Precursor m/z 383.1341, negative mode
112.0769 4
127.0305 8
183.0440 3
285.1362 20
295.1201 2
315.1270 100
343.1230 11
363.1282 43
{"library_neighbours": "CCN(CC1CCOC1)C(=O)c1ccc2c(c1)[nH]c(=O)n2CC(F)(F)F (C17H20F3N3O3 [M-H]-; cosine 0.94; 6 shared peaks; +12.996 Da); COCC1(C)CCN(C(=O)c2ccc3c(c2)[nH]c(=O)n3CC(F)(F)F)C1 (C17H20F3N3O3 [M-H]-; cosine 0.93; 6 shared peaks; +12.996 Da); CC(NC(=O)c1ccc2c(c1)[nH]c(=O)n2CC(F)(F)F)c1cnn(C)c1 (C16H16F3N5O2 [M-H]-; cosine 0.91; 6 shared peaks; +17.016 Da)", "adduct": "[M-H]-", "formula": "C17H19F3N4O3", "smiles": "CNC(=O)C1(C)CCN(C(=O)c2ccc3c(c2)[nH]c(=O)n3CC(F)(F)F)C1", "instrument": "Bruker timsTOF Pro 2", "collision_energy": "40 eV", "ccs": "190.2"}
